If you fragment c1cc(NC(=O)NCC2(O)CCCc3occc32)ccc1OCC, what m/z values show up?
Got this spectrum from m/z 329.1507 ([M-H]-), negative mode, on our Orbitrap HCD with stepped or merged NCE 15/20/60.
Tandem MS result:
41.998:31 107.037:26 192.066:100 329.150:5
